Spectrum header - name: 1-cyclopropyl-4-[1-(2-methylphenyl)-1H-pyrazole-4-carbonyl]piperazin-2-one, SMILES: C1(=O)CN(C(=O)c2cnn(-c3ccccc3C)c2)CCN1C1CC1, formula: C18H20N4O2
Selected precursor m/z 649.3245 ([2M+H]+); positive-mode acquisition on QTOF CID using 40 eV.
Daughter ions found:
strong (>30%): 185.0713 297.1700 325.1663
medium (5-30%): 112.0986
weak (<5%): 162.1278
Ion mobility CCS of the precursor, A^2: 247.6
